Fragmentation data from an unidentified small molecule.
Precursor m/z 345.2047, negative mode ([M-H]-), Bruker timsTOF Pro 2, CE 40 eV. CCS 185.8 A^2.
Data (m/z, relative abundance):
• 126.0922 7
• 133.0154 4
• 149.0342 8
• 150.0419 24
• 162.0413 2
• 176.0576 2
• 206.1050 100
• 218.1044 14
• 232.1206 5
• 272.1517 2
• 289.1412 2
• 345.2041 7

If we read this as [M-H]-, the neutral should be 345.2047 + 1.0073 = 346.2120 Da.
The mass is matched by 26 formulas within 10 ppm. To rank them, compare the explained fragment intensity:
C17H26N6O2 +0.7 ppm, 100%
C17H34N2OS2 +2.1 ppm, 100%
C15H25F3N6 +7.8 ppm, 100%
C12H27ClN10 +3.2 ppm, 99%
Coverage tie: C17H26N6O2 and C15H25F3N6. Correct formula C17H26N6O2, mass error +0.7 ppm, RDBE 8.
Observed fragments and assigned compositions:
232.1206 C11H14N5O-, loss of C6H11NO
218.1044 C10H12N5O-, loss of C7H13NO
206.1050 C9H12N5O-, loss of C8H13NO
150.0419 C5H4N5O-, loss of C12H21NO
126.0922 C7H12NO-, loss of C10H13N5O
Structure: N(CC)C(=O)C1CCCN(c2nc3c(cnn3C(C)(C)C)c(=O)[nH]2)C1 (C17H26N6O2).
